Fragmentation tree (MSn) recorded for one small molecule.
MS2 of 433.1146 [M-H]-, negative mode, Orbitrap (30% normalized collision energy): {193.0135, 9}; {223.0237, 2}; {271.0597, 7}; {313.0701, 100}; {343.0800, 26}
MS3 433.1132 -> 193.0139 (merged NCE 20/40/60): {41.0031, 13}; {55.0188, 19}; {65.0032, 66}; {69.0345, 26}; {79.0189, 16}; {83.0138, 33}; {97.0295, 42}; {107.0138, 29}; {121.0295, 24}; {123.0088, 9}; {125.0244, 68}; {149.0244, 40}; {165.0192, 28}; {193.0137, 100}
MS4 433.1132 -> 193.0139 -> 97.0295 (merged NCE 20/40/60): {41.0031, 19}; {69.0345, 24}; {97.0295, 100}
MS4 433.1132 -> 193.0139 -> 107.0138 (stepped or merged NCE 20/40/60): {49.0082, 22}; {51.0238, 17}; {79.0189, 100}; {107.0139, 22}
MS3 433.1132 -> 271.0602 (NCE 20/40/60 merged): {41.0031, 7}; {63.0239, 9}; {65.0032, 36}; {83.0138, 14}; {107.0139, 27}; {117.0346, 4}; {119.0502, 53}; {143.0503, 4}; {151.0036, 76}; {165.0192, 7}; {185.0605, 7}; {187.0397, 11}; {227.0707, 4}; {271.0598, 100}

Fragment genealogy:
C21H21O10- -(C12H16O5)-> C9H5O5- -(C4O3)-> C5H5O2-
C21H21O10- -(C12H16O5)-> C9H5O5- -(C3H2O3)-> C6H3O2-
C21H21O10- -(C6H10O5)-> C15H11O5-
1. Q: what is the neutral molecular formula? C21H22O10
2. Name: Naringenin-6-C-glucoside
3. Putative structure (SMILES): O=C1CC(c2ccc(O)cc2)Oc2cc(O)c(C3OC(CO)C(O)C(O)C3O)c(O)c21
